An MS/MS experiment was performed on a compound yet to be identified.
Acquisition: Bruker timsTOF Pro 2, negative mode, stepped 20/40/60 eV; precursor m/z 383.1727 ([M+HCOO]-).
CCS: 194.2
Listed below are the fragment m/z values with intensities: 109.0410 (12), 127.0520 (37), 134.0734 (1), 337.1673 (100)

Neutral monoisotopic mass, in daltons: 338.1743
Proposed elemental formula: C19H22N4O2
Can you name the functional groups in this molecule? amide, lactam, benzene ring, pyrazole
Structural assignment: O=C1CCC(C(=O)NC2CCCc3c2cnn3Cc2ccccc2)N1
